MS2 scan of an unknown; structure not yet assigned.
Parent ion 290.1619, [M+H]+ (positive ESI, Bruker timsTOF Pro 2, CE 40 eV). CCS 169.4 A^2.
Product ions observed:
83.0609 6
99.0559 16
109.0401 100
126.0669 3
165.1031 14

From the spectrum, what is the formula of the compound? C14H19N5O2
Annotated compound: 1-methyl-N-[(1S,3R)-3-[(5-methyl-1,3,4-oxadiazol-2-yl)methyl]cyclopentyl]-1H-pyrazole-5-carboxamide
Molecular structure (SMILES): Cc1nnc(CC2CCC(NC(=O)c3ccnn3C)C2)o1
